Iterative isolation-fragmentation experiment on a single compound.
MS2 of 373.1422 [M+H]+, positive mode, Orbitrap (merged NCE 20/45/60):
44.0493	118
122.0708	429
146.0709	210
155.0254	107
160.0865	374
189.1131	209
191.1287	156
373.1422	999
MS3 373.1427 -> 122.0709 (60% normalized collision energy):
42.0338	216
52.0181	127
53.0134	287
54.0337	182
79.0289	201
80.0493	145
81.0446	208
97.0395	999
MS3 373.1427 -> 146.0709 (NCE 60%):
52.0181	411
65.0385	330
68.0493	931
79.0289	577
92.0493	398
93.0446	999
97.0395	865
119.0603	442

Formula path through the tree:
C19H22ClN4O2+ -(C13H14ClNO2)-> C6H8N3+
C19H22ClN4O2+ -(C11H14ClNO2)-> C8H8N3+
{"formula": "C19H21ClN4O2", "smiles": "Cc1cc(OCC(=O)N2CC3CN(c4ncccn4)CC3C2)ccc1Cl"}
